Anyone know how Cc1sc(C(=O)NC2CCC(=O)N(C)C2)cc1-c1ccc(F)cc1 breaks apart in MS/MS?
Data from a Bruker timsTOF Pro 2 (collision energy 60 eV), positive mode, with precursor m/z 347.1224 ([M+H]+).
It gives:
Peak	ProductMz	int	label
1	127.055	11
2	133.046	5
3	134.053	5
4	145.045	2
5	146.054	18
6	147.061	100
7	171.028	6
8	176.010	4
9	189.017	4	C11H6FS+
10	190.025	3	C11H7FS+
11	191.033	5	C11H8FS+
12	219.028	44	C12H8FOS+
